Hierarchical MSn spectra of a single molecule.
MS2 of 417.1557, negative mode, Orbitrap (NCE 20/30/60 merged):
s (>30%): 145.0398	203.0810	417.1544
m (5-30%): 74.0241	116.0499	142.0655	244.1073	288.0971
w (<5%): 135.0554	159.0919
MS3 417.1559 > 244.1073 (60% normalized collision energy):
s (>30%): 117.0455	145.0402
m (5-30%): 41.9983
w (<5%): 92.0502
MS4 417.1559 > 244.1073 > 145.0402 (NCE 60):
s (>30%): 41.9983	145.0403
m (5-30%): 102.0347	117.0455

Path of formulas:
C23H21N4O4- -(C10H7NO2)-> C13H14N3O2- -(C5H9NO)-> C8H5N2O-
{"adduct": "[M-H]-", "formula": "C23H22N4O4", "class": "Carboxylic acids and derivatives", "smiles": "O=C(CCCn1cnc2ccccc2c1=O)NC(Cc1c[nH]c2ccccc12)C(=O)O"}
